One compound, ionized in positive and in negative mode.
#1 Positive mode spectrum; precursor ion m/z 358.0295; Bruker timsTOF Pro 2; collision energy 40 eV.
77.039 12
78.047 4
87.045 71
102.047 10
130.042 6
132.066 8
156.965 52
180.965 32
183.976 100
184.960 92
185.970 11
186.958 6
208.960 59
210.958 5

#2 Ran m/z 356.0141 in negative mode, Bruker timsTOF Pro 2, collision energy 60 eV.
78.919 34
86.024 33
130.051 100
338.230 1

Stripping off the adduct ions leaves 357.0222 from 358.0295 as [M+H]+, 357.0214 from 356.0141 as [M-H]-.
{"formula": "C14H16BrNO5", "fragments": "from the [M-H]- precursor, 130.051 C5H8NO3-, 86.024 C3H4NO2-, 78.919 Br-", "smiles": "O=C(O)CC(NC(=O)C1COCCO1)c1cccc(Br)c1"}
